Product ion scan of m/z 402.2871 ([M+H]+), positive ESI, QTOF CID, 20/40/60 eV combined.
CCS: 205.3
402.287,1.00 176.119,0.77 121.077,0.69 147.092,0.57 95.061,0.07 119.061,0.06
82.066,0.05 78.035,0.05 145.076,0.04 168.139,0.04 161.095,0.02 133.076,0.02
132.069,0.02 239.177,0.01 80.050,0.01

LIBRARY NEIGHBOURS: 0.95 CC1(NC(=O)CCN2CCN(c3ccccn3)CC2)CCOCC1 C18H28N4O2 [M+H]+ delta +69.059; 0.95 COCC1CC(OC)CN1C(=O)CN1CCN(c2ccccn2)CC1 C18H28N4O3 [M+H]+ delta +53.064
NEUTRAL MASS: 401.2791
FORMULA: C22H35N5O2
PRECURSOR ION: C22H36N5O2+
FRAGMENTS: 176.119 C10H14N3+; 147.092 C9H11N2+; 145.076 C9H9N2+; 121.077 C7H9N2+; 119.061 C7H7N2+; 95.061 C5H7N2+; 82.066 C5H8N+; 78.035 C5H4N+
SMILES: CC1(C)C(NC(=O)CCN2CCN(c3ccccn3)CC2)CC1N1CCOCC1
